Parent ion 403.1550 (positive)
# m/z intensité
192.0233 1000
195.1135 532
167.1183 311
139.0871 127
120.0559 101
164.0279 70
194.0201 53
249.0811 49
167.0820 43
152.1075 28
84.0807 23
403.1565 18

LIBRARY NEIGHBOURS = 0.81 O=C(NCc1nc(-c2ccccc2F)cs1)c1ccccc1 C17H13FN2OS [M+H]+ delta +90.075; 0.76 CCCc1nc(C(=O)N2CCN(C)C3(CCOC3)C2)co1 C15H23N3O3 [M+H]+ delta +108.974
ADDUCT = [M+H]+
CANDIDATE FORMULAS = C18H22N6O3S (+0.8 ppm), C20H28F2O2S2 (-5.4 ppm), C18H22F4N4S (-6.0 ppm), C18H27FN2O3S2 (+7.5 ppm), C12H20FN10O3P (+8.9 ppm); 151 CHNOPSFCl formulas within 10 ppm
FORMULA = C18H22N6O3S
SMILES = Cn1cc(-c2nc(C(=O)NCCCN3C(=O)NC4(CCCC4)C3=O)cs2)cn1
INSTRUMENT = Bruker timsTOF Pro 2
COLLISION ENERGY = 40 eV
CCS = 201.9
